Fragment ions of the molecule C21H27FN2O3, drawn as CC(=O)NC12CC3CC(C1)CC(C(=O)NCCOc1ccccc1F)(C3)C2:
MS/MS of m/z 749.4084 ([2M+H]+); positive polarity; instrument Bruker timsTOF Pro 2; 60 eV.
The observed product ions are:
[150.128]=14 [192.139]=100 [263.176]=10 [316.170]=23 [375.207]=27.
Collision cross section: 274.1
